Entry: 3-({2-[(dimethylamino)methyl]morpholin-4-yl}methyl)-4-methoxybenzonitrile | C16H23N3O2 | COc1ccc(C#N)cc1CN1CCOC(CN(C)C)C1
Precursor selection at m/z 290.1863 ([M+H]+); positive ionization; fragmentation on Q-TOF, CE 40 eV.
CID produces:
+++, over 30%: [116.050, 146.061]
++, 5 to 30%: [89.039, 118.066, 144.056]
+, up to 5%: [91.055, 245.129]
CCS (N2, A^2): 169.6
